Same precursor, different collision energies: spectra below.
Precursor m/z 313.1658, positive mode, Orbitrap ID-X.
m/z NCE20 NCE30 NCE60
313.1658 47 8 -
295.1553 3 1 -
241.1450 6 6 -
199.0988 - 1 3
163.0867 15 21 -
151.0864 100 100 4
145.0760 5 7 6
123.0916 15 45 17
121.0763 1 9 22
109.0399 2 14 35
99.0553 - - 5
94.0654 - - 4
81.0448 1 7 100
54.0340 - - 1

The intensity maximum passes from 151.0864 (C8H11N2O+) at low energy to 81.0448 (C4H5N2+) at high energy.
Which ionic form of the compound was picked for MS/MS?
[M+H]+
Formula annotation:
C17H20N4O2
Which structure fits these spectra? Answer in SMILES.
CC(C)n1ccc(CC(=O)N2CCC(=O)Nc3ccccc32)n1
